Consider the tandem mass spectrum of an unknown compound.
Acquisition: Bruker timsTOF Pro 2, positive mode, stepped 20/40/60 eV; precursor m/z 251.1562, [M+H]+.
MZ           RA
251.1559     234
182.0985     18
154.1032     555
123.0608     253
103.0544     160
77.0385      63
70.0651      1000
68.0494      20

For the [M+H]+ case the neutral comes to 251.1562 - 1.0073 = 250.1489 Da.
The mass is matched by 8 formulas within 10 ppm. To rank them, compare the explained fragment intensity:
C14H19FN2O +3.1 ppm, 100%
C7H16F2N8 +9.3 ppm, 97%
C17H18N2 +7.7 ppm, 61%
C14H22N2S -5.8 ppm, 60%
C11H20F2N2O2 -1.4 ppm, 49%
Preferred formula C14H19FN2O -- +3.1 ppm, RDBE 6, strongest fragment support.
Fragment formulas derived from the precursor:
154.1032 C9H13FN+, loss of C5H7NO
123.0608 C8H8F+, loss of C6H12N2O
103.0544 C8H7+, loss of C6H13FN2O
77.0385 C6H5+, loss of C8H15FN2O; phenyl
70.0651 C4H8N+, loss of C10H12FNO; pyrrolinium (proline/pyrrolidine immonium)
Portions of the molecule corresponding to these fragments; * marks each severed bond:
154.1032 *N(C)CCc1ccccc1F
123.0608 *CCc1ccccc1F
103.0544 *CCc1ccccc1*
77.0385 *c1ccccc1*
Match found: C14H19FN2O / c1ccc(CCN(C)C(=O)C2CCCN2)c(F)c1
